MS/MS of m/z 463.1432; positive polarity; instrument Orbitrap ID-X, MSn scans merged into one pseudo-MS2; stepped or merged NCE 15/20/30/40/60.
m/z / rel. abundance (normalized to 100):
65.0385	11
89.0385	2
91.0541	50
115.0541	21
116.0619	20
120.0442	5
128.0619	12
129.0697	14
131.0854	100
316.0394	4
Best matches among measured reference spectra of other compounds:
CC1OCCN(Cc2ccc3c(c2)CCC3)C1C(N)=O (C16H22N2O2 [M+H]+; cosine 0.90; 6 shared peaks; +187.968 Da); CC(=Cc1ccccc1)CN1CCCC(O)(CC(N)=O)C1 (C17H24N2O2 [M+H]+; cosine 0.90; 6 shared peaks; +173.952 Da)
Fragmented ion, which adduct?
[M+H]+
What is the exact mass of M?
462.1362
What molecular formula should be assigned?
C24H22N4O4S
Interpret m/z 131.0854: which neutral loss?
C14H12N4O4S
Structural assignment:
O=C(NCc1ccc2c(c1)CCC2)c1ccc(NS(=O)(=O)c2ccc3[nH]c(=O)[nH]c3c2)cc1
